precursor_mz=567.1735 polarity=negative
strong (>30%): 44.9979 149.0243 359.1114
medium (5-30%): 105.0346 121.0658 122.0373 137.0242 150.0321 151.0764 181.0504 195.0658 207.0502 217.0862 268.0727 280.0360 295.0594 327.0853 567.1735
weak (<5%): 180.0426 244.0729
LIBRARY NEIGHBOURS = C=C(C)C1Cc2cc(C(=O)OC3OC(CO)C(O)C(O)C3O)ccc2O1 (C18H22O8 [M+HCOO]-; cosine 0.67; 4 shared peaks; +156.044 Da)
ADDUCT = [M+HCOO]-
FORMULA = C25H30O12
FRAGMENTS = 359.1114 C19H19O7-; 327.0853 C18H15O6-; 151.0764 C9H11O2-; 150.0321 C8H6O3-; 149.0243 C8H5O3-; 121.0658 C8H9O-; 105.0346 C7H5O-; 44.9979 CHO2-
CLASS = Phenylpropanoids and polyketides > Tannins
SMILES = COC(=O)c1c(C)cc(OC(=O)c2c(C)cc(OC)cc2OC)cc1OC1OC(CO)C(O)C(O)C1O
INSTRUMENT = Orbitrap ID-X, MSn scans merged into one pseudo-MS2
COLLISION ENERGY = NCE 15/20/40/60 merged
